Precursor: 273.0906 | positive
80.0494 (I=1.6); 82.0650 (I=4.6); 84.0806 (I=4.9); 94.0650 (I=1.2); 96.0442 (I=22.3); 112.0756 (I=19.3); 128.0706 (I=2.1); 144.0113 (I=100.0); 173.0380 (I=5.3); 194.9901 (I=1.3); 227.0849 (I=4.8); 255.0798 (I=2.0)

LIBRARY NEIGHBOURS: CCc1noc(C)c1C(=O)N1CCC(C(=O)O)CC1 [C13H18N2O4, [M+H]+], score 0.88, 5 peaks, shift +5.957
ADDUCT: [M+H]+
CANDIDATE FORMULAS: C11H16N2O4S (+0.9 ppm), C19H12O2 (-1.5 ppm), C14H12F4O (+3.3 ppm), C14H15F3S (-4.9 ppm); 19 CHNOPSFCl formulas within 5 ppm
FORMULA: C11H16N2O4S
FRAGMENTS: 227.0849 C10H15N2O2S+, 173.0380 C6H9N2O2S+, 144.0113 C5H6NO2S+, 112.0756 C6H10NO+, 96.0442 C5H6NO+, 84.0806 C5H10N+, 82.0650 C5H8N+
NEUTRAL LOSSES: CH2O2 (formic acid (or H2O + CO)) to 227.0849
DIAGNOSTIC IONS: 84.0806 = tetrahydropyridinium (piperidine type)
SMILES: Cn1ccc(S(=O)(=O)N2CCC(C(=O)O)CC2)c1
NAME: 1-[(1-methyl-1H-pyrrol-3-yl)sulfonyl]piperidine-4-carboxylic acid
INSTRUMENT: Orbitrap ID-X
COLLISION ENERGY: NCE 30
